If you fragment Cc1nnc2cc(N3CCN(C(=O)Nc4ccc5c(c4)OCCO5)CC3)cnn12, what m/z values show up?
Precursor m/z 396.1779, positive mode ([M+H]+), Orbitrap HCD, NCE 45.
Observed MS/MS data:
strong (>30%) at m/z 219.1357.
medium (5-30%) at m/z 176.0933,192.1245,396.1781.
weak (<5%) at m/z 70.0650,245.1149.
